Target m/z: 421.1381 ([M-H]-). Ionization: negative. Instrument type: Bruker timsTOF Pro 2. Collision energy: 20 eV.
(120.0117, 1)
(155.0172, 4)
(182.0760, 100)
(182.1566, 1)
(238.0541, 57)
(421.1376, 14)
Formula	C19H26N4O3S2
Groups	sulfone, urea, benzene ring
Smiles	O=C(NCCCS(=O)(=O)Cc1ccccc1)Nc1nnc(C2CCCCC2)s1
Name	3-(5-cyclohexyl-1,3,4-thiadiazol-2-yl)-1-(3-phenylmethanesulfonylpropyl)urea
